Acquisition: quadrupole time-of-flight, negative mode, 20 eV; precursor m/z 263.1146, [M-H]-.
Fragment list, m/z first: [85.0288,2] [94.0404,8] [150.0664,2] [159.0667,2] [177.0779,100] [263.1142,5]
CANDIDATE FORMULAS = C12H24O2S2 (+0.4 ppm), C10H18F2N4S (-0.6 ppm), C12H16N4O3 (-1.4 ppm), C9H17FN4O4 (-5.7 ppm), C12H21FO3S (+8.8 ppm); 13 CHNOPSFCl formulas within 10 ppm
FORMULA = C12H16N4O3
GROUPS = carboxylic acid, amide
NAME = 3-[1-(3-aminopyrazin-2-yl)-N-cyclopropylformamido]-2-methylpropanoic acid
SMILES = n1ccnc(N)c1C(=O)N(CC(C)C(=O)O)C1CC1
